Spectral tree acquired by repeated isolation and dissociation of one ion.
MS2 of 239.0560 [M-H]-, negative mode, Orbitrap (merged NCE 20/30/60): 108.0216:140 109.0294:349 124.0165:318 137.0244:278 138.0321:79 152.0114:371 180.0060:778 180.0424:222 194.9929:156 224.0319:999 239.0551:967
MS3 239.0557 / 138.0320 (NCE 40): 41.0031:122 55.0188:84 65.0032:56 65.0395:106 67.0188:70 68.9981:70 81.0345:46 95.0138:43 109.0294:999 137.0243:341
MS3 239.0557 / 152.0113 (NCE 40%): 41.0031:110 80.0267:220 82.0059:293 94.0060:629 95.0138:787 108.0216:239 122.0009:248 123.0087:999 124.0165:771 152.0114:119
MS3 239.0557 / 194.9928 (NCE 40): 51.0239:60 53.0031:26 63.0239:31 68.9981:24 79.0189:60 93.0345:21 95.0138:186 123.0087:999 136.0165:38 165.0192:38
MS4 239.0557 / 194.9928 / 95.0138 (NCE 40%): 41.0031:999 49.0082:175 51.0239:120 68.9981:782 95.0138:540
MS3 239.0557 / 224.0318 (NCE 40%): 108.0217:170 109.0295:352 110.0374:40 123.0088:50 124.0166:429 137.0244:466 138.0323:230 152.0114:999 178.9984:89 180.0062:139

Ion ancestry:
C11H11O6-, minus C4H5O3 gives C7H6O3-
C11H11O6-, minus C4H7O2 gives C7H4O4-
C11H11O6-, minus C3H8 gives C8H3O6-, minus C3O4 gives C5H3O2-
C11H11O6-, minus CH3 gives C10H8O6-
{"formula": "C11H12O6", "smiles": "COc1c(O)cc2c(c1O)C(C(C)O)OC2=O", "name": "4,6-dihydroxy-3-(1-hydroxyethyl)-5-methoxy-3H-2-benzofuran-1-one"}
